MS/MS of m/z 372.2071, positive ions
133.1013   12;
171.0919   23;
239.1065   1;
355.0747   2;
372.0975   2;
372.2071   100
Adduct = [M+H]+
Formula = C24H25N3O
Class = Organoheterocyclic compounds > Benzimidazoles > Phenylbenzimidazoles
Groups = methoxy; aniline nitrogen; benzene ring; imidazole
Smiles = COc1ccc(-n2cnc3cc(NCc4ccc(C(C)C)cc4)ccc32)cc1
Instrument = Orbitrap ID-X
Collision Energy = NCE 20
